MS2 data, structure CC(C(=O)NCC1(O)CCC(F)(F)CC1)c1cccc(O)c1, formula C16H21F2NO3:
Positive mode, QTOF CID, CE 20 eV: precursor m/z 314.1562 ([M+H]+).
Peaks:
**intense, >30%** 121.065 [C8H9O+]; 276.140 [C16H19FNO2+]; 296.147 [C16H20F2NO2+]
**moderate, 5-30%** 108.081 [C7H10N+]; 148.094 [C7H12F2N+]; 166.087 [C9H12NO2+]
